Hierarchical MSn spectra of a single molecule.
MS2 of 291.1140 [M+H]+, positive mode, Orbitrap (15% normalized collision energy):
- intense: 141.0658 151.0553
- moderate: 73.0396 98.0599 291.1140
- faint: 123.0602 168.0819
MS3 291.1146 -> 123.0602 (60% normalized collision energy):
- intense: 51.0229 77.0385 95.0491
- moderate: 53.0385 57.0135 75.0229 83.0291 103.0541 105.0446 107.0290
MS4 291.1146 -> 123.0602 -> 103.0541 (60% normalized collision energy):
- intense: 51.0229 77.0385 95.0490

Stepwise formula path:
C15H16FN2O3+ -(C7H8N2O3)-> C8H8F+ -(FH)-> C8H7+
{"formula": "C15H15FN2O3", "smiles": "O=C(NCc1ccoc1)NC1CCOc2ccc(F)cc21"}
